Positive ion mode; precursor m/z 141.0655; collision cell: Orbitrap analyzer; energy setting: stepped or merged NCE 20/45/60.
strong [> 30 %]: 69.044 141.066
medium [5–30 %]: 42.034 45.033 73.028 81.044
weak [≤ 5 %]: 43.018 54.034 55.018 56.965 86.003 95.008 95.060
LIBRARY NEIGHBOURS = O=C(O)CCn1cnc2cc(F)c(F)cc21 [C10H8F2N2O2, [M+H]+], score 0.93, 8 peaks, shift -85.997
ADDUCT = [M+H]+
FORMULA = C6H8N2O2
PRECURSOR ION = C6H9N2O2+
FRAGMENTS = 73.028 C3H5O2+; 69.044 C3H5N2+; 45.033 C2H5O+
CLASS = Azoles
SMILES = O=C(O)CCn1ccnc1
